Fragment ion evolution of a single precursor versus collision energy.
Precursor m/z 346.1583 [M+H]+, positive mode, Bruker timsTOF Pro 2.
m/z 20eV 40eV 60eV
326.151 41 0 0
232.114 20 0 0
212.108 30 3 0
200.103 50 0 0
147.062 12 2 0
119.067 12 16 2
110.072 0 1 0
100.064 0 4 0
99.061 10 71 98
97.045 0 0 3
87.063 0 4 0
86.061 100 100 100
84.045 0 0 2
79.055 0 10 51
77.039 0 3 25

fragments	326.151 C15H21FN3O4+, 232.114 C11H16F2NO2+, 212.108 C11H15FNO2+, 200.103 C8H14N3O3+, 147.062 C7H9F2O+, 119.067 C6H9F2+, 99.061 C6H8F+, 86.061 C4H8NO+
formula	C15H21F2N3O4
smiles	COCc1nc(C2COCCN2C(=O)C2CCCC(F)(F)C2)no1
